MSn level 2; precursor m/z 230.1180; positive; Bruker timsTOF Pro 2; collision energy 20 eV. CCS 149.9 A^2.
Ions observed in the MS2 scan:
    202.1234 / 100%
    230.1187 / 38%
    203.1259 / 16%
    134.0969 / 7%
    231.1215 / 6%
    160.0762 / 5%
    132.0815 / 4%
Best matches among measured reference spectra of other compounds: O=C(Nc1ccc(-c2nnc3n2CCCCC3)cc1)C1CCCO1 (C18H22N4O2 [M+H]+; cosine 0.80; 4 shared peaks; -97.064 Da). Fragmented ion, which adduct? [M+H-CH3OH]+. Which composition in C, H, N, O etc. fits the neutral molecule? C15H19NO3. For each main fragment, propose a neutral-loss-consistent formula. 202.1234 C13H16NO+, 160.0762 C10H10NO+, 134.0969 C9H12N+, 132.0815 C9H10N+. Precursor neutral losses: CO (carbon monoxide) to 202.1234. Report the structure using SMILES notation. COC(=O)CCCC(=O)N1CCc2cc(C)ccc21. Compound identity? methyl 5-(5-methyl-2,3-dihydro-1H-indol-1-yl)-5-oxopentanoate.
